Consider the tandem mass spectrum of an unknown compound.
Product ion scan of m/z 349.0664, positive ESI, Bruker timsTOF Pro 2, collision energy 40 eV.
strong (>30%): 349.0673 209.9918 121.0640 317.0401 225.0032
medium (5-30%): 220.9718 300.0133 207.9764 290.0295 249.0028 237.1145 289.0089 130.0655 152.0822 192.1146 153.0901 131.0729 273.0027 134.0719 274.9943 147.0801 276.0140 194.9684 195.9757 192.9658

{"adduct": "[M+H]+", "neutral_mass": "348.0586", "precursor_ion": "C15H18BrN4O+", "fragments": "317.0401 C14H14BrN4+; 300.0133 C14H11BrN3+; 225.0032 C9H10BrN2+; 209.9918 C9H9BrN+; 207.9764 C9H7BrN+", "neutral_losses": "CH4O (methanol) to 317.0401", "formula": "C15H17BrN4O", "rdbe": "9", "groups": "methoxy; aniline nitrogen; pyridine; pyrrolidine; pyrimidine; aryl bromide", "smiles": "COCc1cc(N2CCCC2c2cncc(Br)c2)ncn1"}
